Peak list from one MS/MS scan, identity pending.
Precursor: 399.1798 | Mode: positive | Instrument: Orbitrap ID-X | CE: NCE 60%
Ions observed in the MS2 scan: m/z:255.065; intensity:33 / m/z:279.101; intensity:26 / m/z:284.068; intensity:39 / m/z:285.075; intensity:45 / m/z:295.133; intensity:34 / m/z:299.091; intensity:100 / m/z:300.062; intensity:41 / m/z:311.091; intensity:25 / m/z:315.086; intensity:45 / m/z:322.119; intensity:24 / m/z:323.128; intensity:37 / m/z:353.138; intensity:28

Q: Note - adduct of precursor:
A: [M+H-H2O]+
Q: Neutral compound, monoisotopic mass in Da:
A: 416.1835
Q: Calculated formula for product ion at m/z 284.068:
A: C16H12O5+
Q: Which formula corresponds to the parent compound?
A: C23H28O7
Q: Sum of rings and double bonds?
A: 10
Q: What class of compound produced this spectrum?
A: Phenylpropanoids and polyketides > Tannins > Hydrolyzable tannins
Q: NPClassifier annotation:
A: Shikimates and Phenylpropanoids > Lignans > Dibenzocyclooctadienes lignans
Q: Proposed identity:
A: Besigomsin
Q: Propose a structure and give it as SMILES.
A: COc1cc2c(c(OC)c1OC)-c1c(cc3c(c1OC)OCO3)CC(C)C(C)(O)C2
Q: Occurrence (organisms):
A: Schisandra chinensis, Kadsura interior, Kadsura heteroclita, Schisandra sphenanthera, among others
